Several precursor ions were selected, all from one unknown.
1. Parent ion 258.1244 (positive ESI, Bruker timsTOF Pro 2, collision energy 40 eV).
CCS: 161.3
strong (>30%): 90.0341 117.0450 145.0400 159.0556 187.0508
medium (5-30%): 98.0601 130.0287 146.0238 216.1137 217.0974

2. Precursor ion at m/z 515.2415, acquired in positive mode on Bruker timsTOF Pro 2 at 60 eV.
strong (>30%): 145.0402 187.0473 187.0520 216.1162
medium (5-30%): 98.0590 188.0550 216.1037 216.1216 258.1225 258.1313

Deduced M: 257.1171 from 258.1244 as [M+H]+; 257.1171 from 515.2415 as [2M+H]+.
- Predicted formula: C14H15N3O2
- What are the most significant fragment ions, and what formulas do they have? from the [M+H]+ precursor, 187.0508 C10H7N2O2+, 159.0556 C9H7N2O+, 145.0400 C8H5N2O+, 117.0450 C7H5N2+, 90.0341 C6H4N+
- Top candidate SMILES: C(=O)(c1cccc(-c2noc(C)n2)c1)N1CCCC1
